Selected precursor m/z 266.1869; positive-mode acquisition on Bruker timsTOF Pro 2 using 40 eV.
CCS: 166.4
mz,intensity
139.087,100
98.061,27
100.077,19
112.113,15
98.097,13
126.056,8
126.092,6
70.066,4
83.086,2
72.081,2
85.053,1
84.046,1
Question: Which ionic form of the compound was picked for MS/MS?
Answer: [M+H]+
Question: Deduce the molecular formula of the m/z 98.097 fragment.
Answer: C6H12N+
Question: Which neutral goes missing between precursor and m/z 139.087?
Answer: C7H13NO
Question: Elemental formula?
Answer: C14H23N3O2
Question: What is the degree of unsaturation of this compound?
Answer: 5
Question: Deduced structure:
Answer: Cc1noc(C)c1N(C)CC(=O)N1CCCCC1C
